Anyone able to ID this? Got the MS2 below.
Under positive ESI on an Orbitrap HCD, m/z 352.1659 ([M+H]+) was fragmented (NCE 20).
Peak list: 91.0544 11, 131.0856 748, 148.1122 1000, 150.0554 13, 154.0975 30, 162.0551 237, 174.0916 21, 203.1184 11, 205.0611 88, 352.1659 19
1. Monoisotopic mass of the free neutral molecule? 351.1583
2. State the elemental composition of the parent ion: C20H22N3O3+
3. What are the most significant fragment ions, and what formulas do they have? 205.0611 C10H9N2O3+; 162.0551 C9H8NO2+; 148.1122 C10H14N+; 131.0856 C10H11+
4. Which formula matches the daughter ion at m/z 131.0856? C10H11+
5. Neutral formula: C20H21N3O3
6. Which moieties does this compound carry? urea, benzene ring
7. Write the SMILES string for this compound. Cn1c(=O)oc2ccc(CNC(=O)NCC3CC3c3ccccc3)cc21
